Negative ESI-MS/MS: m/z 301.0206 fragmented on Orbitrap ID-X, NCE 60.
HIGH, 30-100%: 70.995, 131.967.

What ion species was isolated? [M-H]-
Based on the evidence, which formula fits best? C15H11ClN2OS
Give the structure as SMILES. Cc1nc(Cl)sc1C(=O)Nc1ccc2ccccc2c1
